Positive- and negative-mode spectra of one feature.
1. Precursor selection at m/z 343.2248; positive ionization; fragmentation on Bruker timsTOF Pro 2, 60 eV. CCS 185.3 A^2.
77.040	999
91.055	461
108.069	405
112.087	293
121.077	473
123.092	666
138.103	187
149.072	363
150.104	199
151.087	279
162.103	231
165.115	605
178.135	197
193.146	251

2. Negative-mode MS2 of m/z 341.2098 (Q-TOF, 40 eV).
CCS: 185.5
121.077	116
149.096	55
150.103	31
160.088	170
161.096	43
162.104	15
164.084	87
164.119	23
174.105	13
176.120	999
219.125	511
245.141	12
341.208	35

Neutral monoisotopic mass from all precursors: 342.2175 from 343.2248 as [M+H]+, 342.2171 from 341.2098 as [M-H]-.
{"formula": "C18H26N6O", "fragments": "from the [M+H]+ precursor, 165.115 C8H13N4+, 149.072 C8H9N2O+, 123.092 C7H11N2+, 121.077 C7H9N2+, 108.069 C6H8N2+", "smiles": "CCc1nnc(C)cc1C(=O)N1CCCCC1c1n[nH]c(C(C)C)n1"}
